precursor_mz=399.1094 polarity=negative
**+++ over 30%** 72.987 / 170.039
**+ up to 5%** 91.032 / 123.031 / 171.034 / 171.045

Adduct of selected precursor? [M-H]-
What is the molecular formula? C17H19F3N4O2S
Ion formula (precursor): C17H18F3N4O2S-
Which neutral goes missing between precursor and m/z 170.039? C11H10F3NO
Annotation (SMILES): CC(CNC(=O)Nc1nnc(C2CCCO2)s1)c1ccc(C(F)(F)F)cc1
MS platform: Bruker timsTOF Pro 2
Which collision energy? 60 eV
CCS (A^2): 200.3
